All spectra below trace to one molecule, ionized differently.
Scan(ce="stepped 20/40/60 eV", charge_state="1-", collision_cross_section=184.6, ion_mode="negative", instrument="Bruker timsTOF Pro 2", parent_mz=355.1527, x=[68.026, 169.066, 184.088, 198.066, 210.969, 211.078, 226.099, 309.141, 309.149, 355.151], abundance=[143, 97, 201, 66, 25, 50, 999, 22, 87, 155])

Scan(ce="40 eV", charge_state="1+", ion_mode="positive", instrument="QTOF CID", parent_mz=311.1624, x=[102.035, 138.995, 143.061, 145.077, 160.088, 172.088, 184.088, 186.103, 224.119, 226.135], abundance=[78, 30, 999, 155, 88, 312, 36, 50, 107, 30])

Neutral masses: 310.1545 from 355.1527 as [M+HCOO]-; 310.1551 from 311.1624 as [M+H]+.
1. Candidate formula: C16H18N6O
2. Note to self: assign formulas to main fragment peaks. from the [M+HCOO]- precursor, 309.149 C16H17N6O-, 226.099 C13H12N3O-, 198.066 C11H8N3O-, 184.088 C11H10N3-, 68.026 C2H2N3-
3. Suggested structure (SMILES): Cc1nc2ccccc2nc1N1CCC(O)(Cn2ccnn2)C1
